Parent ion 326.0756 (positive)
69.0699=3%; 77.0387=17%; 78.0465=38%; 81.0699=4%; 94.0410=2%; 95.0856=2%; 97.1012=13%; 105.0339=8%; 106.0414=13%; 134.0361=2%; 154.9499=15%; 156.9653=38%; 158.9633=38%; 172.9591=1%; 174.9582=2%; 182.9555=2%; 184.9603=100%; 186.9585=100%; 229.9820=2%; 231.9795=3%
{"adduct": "[M+H]+", "neutral_mass": "325.0677", "formula": "C15H20BrNO2", "fragments": "184.9603 C7H6BrO+; 156.9653 C6H6Br+; 78.0465 C6H6+", "smiles": "CC1CCC(NC(=O)COc2ccccc2Br)CC1", "instrument": "Bruker timsTOF Pro 2", "collision_energy": "40 eV", "ccs": "170.0"}
